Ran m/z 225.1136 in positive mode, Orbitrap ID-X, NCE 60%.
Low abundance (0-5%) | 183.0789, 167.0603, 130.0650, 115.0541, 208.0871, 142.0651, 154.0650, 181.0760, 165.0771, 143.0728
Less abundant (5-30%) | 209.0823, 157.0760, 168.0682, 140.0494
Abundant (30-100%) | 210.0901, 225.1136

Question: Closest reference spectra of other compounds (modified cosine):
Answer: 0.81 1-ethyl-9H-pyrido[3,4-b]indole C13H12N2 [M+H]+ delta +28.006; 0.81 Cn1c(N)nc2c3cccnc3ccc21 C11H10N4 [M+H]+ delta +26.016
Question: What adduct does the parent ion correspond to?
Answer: [M+H]+
Question: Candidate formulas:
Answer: C13H12N4 (+0.6 ppm), C9H17FO5 (+1.4 ppm), C10H21FS2 (-2.4 ppm), C10H13FN4O (-4.5 ppm)
Question: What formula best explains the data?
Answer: C13H12N4
Question: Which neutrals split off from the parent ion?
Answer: CH3 (a methyl radical) to 210.0901, H3N (ammonia) to 208.0871
Question: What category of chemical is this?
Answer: Organoheterocyclic compounds / Imidazopyridines
Question: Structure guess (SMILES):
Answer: c1(N)nc2ncc(-c3ccccc3)cc2n1C
Question: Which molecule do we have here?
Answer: PhIP
